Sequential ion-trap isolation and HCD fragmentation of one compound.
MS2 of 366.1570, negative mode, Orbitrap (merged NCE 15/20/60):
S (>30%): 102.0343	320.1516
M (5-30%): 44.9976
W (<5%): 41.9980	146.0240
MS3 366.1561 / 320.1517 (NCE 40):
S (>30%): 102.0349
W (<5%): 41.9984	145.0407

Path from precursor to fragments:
C19H20N5O3-, minus CH2O2 gives C18H18N5O-
Which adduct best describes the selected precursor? [M+HCOO]-
What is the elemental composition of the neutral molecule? C18H19N5O
Resolved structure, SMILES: N#Cc1ccc(C(=O)NCC2CCN(c3ncccn3)CC2)cc1
